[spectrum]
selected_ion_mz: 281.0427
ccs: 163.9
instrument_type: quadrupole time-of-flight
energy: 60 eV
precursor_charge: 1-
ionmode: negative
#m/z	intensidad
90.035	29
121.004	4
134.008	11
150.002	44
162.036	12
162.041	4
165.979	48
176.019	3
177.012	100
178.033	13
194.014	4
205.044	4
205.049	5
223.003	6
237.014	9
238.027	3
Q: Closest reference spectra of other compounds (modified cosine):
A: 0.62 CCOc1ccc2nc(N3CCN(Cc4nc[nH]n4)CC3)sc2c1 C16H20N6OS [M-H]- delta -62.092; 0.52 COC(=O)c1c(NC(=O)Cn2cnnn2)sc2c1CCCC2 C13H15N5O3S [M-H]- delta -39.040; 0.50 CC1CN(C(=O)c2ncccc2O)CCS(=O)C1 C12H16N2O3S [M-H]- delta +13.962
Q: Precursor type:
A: [M-H]-
Q: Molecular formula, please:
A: C12H14N2O2S2
Q: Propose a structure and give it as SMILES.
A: O=c1[nH]c(SCCO)nc2sc3c(c12)CCCC3
